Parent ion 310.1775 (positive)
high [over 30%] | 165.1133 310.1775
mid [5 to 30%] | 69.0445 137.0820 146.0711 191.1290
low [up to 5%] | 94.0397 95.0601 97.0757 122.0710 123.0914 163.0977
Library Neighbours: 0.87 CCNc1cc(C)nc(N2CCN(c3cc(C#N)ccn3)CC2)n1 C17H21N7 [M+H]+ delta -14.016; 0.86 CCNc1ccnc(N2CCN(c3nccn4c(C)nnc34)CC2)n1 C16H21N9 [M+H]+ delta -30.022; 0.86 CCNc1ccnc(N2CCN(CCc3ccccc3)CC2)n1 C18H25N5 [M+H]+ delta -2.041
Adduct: [M+H]+
Formula: C16H19N7
Fragments: 191.1290 C10H15N4+, 165.1133 C8H13N4+, 146.0711 C8H8N3+, 137.0820 C6H9N4+, 94.0397 C4H4N3+
Groups: nitrile, pyridine, piperazine, pyrimidine
Smiles: n1c(NCC)ccnc1N1CCN(c2cccnc2C#N)CC1
Instrument: Orbitrap ID-X
Collision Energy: merged NCE 20/45/60
